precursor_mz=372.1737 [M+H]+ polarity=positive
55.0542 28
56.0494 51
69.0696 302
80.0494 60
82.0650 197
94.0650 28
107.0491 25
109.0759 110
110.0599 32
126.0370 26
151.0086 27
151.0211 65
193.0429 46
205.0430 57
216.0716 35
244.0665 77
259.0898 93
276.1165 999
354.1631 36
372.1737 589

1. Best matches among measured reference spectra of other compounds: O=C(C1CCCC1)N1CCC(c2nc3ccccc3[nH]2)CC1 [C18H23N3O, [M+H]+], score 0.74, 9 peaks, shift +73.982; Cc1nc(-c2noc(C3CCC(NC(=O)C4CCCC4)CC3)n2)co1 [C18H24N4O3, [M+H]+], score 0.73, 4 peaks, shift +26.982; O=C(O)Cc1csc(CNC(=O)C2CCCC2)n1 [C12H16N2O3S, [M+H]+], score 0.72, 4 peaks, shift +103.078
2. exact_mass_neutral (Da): 371.1667
3. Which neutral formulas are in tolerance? C20H25N3O2S (-0.9 ppm), C13H28ClFN5O2P (+3.0 ppm), C21H26NO3P (+3.8 ppm); 32 CHNOPSFCl formulas within 5 ppm
4. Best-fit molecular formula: C20H25N3O2S
5. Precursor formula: C20H26N3O2S+
6. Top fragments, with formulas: 276.1165 C14H18N3OS+, 259.0898 C14H15N2OS+, 244.0665 C13H12N2OS+, 205.0430 C10H9N2OS+, 82.0650 C5H8N+, 80.0494 C5H6N+, 69.0696 C5H9+, 56.0494 C3H6N+
7. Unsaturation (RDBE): 10
8. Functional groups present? amide; methoxy; benzene ring; piperidine
9. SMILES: COc1ccccc1-c1nnc(C2CCN(C(=O)C3CCCC3)CC2)s1
10. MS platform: Orbitrap ID-X, MSn scans merged into one pseudo-MS2
11. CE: NCE 20/30/40/60 merged
